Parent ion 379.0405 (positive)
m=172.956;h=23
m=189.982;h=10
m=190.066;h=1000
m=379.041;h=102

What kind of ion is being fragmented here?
[M+H]+
MolecularFormula:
C18H13Cl2FN2O2
Elemental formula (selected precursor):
C18H14Cl2FN2O2+
Fragment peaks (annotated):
190.066 C11H9FNO+
Molecular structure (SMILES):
O=C(NCCc1coc(-c2ccc(F)cc2)n1)c1cccc(Cl)c1Cl
Instrument:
Orbitrap ID-X
CE:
NCE 20
